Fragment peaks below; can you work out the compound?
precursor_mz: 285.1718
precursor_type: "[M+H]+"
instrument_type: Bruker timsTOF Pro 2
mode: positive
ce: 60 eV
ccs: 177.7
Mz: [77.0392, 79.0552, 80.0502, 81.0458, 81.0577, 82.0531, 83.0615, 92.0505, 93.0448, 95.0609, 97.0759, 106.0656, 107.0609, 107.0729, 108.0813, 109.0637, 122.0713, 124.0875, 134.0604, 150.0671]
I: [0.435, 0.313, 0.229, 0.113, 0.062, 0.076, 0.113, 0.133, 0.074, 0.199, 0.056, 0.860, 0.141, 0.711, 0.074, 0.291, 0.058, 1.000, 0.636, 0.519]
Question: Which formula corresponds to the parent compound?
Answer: C16H20N4O
Question: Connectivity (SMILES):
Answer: Cc1ccc(CC(=O)Nc2cc(C3CCC3)nn2C)cn1
